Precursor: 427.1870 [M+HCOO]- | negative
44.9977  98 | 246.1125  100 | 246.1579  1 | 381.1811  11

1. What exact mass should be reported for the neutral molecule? 382.1893
2. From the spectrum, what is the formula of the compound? C22H26N2O4
3. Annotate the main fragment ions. 381.1811 C22H25N2O4-, 246.1125 C14H16NO3-
4. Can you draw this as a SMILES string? CCCOc1ccc(CNC(=O)C2CC(=O)N(c3ccc(OC)cc3)C2)cc1
5. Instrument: Orbitrap ID-X
6. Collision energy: 15% (normalized)
